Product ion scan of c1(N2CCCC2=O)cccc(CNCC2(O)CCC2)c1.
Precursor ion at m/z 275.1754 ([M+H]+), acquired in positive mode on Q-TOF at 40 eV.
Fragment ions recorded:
79.0546:2 91.0548:10 105.0704:5 106.0655:2 108.0452:2 117.0576:3 118.0659:15 119.0728:10 129.0703:8 130.0665:9 131.0729:10 132.0815:6 144.0808:4 146.0970:41 174.0920:100
